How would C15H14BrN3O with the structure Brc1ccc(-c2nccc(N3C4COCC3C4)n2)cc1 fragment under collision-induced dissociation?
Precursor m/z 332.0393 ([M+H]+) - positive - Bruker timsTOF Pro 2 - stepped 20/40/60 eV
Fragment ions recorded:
Minor, <5%: m/z 80.0503; 83.0503; 234.9867; 249.0011; 261.0024
Intermediate, 5-30%: m/z 155.0609; 181.9605; 232.9715; 249.9980; 261.9981; 273.9980; 276.0123; 288.0132; 291.0010
Dominant, >30%: m/z 332.0398
CCS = 169.7
